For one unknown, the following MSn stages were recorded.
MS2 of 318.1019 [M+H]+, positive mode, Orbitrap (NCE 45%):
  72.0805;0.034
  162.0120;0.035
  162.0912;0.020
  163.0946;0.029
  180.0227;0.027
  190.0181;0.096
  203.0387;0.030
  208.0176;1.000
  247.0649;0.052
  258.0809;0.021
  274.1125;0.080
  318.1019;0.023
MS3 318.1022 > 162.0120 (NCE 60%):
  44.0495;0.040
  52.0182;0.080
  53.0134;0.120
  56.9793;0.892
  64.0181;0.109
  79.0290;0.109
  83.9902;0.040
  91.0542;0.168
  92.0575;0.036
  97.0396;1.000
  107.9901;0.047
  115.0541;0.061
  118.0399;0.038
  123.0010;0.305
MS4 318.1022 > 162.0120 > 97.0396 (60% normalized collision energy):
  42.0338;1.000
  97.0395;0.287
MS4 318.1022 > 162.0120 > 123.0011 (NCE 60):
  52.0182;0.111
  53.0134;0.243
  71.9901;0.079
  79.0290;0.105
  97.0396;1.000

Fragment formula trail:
C14H16N5O2S+ -(C7H12N2O2)-> C7H4N3S+ -(C2HN)-> C5H3N2S+
formula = C14H15N5O2S
smiles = N1(C)C(=O)CN(C(=O)c2csc(-c3ncccn3)n2)CC1C
